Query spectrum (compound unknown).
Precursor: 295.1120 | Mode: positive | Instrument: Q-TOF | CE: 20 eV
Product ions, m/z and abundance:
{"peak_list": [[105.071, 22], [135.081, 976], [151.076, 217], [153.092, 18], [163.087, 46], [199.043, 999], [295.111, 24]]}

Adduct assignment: [M+H]+. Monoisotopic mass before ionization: 294.1038. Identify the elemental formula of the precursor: C14H19N2O3S+. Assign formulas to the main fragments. 199.043 C9H11O3S+, 135.081 C9H11O+. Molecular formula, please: C14H18N2O3S. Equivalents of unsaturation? 7. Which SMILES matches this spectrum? COc1cc(C)c(S(=O)(=O)n2nc(C)cc2C)cc1C.
